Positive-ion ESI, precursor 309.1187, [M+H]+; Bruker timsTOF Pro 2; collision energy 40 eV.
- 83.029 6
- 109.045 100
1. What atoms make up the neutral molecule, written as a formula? C14H17FN4OS
2. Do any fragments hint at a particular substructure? 109.045 = fluorobenzyl
3. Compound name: 2-(3-{[(4-fluorophenyl)methyl]sulfanyl}-5-methyl-4H-1,2,4-triazol-4-yl)-N,N-dimethylacetamide
4. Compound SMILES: Cc1nnc(SCc2ccc(F)cc2)n1CC(=O)N(C)C
